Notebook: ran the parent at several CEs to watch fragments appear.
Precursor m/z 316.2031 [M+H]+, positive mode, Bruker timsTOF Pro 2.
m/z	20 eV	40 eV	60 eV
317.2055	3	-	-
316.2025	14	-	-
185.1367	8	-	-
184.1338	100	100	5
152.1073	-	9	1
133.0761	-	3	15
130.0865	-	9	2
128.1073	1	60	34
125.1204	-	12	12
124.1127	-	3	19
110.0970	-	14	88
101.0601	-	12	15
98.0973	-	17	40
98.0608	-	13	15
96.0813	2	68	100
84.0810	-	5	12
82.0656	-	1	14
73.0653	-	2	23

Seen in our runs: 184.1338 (C10H18NO2+) tops the low-energy scan, 96.0813 (C6H10N+) tops the high-energy scan.
FRAGMENTS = 184.1338 C10H18NO2+, 133.0761 C8H9N2+, 128.1073 C7H14NO+, 125.1204 C8H15N+, 124.1127 C8H14N+, 110.0970 C7H12N+, 101.0601 C5H9O2+, 98.0973 C6H12N+
FORMULA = C18H25N3O2
SMILES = COC(=O)C(C)CN1CCC(n2c(C)nc3ccccc32)CC1
